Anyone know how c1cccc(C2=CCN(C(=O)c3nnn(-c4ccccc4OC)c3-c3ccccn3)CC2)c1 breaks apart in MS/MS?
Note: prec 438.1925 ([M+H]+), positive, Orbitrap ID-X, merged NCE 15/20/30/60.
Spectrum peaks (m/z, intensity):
[104.049 <7>; 128.062 <20>; 143.085 <13>; 180.068 <13>; 193.076 <13>; 195.092 <9>; 208.063 <6>; 210.079 <14>; 223.087 <10>; 225.102 <6>; 236.058 <55>; 238.074 <23>; 251.082 <27>; 253.097 <28>; 279.088 <26>; 438.192 <100>]
